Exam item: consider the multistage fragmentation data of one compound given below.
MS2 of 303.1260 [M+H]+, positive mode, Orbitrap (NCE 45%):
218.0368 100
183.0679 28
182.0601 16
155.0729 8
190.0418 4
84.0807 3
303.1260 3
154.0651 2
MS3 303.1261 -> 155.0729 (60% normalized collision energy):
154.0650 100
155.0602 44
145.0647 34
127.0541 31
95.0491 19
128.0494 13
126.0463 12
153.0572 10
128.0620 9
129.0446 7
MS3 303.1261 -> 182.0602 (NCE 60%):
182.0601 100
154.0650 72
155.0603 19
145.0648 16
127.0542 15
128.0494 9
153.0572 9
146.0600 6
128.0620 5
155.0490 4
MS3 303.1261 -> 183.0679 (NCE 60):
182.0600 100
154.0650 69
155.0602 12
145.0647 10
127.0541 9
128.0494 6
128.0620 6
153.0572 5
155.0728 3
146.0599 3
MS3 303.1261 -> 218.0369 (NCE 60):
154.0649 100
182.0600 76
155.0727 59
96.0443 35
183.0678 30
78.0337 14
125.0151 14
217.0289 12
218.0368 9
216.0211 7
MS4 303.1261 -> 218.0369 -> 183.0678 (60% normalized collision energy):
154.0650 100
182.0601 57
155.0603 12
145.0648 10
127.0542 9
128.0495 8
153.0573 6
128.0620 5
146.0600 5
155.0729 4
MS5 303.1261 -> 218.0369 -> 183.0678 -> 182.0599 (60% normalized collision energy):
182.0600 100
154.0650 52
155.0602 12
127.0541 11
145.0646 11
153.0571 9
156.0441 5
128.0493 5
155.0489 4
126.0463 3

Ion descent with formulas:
C17H20ClN2O+ -(C6H11ClNO)-> C11H9N+
C17H20ClN2O+ -(C5H12ClN)-> C12H8NO+
C17H20ClN2O+ -(C5H11N)-> C12H9ClNO+ -(Cl)-> C12H9NO+ -(H)-> C12H8NO+
Formula: C17H19ClN2O
Smiles: c1(Oc2ccccc2Cl)ncccc1CN1CCCCC1
Name: 2-(2-chlorophenoxy)-3-(1-piperidinylmethyl)pyridine
